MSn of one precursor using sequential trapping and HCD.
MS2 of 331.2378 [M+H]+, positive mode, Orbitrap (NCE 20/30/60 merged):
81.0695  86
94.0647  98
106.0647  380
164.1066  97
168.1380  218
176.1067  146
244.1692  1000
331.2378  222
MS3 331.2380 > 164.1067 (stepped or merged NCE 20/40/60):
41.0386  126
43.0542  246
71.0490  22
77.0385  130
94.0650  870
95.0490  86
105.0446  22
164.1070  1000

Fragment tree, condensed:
C20H31N2O2+ -(C10H17NO)-> C10H14NO+
Q: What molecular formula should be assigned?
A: C20H30N2O2
Q: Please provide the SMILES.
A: CC(C)NC(=O)C1(c2ccc(NC(=O)C(C)C)cc2)CCCCC1
